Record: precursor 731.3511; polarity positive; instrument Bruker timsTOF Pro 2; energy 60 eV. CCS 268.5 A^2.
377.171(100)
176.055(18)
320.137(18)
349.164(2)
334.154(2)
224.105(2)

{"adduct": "[2M+Na]+", "formula": "C18H22N6O2", "smiles": "Cn1nnnc1CCNC(=O)N1CCC2(C=Cc3ccccc3O2)CC1"}
